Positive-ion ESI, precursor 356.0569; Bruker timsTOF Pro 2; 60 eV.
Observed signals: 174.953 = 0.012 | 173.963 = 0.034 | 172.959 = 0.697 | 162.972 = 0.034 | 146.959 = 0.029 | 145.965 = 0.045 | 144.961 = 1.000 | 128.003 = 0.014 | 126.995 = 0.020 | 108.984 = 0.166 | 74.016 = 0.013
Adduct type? [M+H]+. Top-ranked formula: C15H15Cl2N3O3. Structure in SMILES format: COC1CC(c2nc(C)no2)N(C(=O)c2cc(Cl)cc(Cl)c2)C1.
